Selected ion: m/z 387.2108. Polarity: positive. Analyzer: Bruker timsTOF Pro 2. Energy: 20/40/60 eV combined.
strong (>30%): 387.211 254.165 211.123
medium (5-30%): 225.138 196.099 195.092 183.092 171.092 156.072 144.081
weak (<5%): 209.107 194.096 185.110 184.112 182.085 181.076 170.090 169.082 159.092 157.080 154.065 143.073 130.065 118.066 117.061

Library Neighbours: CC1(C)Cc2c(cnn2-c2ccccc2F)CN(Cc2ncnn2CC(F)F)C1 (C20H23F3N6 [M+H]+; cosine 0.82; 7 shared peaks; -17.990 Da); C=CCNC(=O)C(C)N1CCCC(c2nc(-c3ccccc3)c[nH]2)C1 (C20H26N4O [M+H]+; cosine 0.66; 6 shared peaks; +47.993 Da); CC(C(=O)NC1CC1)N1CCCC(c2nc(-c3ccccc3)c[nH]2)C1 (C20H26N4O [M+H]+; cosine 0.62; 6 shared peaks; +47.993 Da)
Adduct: [M+H]+
Neutral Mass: 386.2031
Candidate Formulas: C20H24F2N6 (+1.2 ppm), C14H26N8O5 (+2.3 ppm), C16H30ClF3N4O (-6.5 ppm), C18H34Cl2F2N2 (-8.3 ppm), C18H31F4O2P (+9.7 ppm); 76 CHNOPSFCl formulas within 10 ppm
Formula: C20H24F2N6
Precursor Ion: C20H25F2N6+
Rdbe: 11
Groups: tertiary amine, benzene ring, pyrazole
Smiles: CC1(C)Cc2c(cnn2-c2ccccc2)CN(Cc2ncnn2CC(F)F)C1
